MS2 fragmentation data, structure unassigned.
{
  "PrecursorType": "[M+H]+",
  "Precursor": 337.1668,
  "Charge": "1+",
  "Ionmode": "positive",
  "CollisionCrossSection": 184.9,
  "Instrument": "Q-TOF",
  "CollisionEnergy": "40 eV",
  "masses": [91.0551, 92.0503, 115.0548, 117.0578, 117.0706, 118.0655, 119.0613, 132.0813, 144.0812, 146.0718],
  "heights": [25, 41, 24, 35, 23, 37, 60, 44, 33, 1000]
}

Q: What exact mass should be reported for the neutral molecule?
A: 336.1586
Q: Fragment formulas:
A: 146.0718 C8H8N3+; 132.0813 C9H10N+; 118.0655 C8H8N+
Q: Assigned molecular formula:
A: C19H20N4O2
Q: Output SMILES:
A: Cc1cnc2c(cnn2CC(=O)N2CC(OC)(c3ccccc3)C2)c1
